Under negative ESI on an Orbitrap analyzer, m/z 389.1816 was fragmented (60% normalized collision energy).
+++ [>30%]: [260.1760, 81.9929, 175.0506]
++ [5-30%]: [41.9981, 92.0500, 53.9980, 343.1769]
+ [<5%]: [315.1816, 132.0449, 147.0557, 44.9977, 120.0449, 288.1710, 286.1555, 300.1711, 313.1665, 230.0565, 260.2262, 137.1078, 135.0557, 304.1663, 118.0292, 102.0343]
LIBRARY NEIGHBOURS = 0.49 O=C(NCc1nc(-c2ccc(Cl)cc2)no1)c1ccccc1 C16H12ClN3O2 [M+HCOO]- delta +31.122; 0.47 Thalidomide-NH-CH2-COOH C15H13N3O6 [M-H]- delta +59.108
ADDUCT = [M+HCOO]-
NEUTRAL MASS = 344.1848
FORMULA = C18H24N4O3
FRAGMENTS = 260.1760 C15H22N3O-; 175.0506 C9H7N2O2-; 81.9929 C3NO2-
DIAGNOSTIC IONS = 41.9981 = cyanate
SMILES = O=C1NCC(=O)Nc2cc(C(=O)NCCC3CCN(C)CC3)ccc21
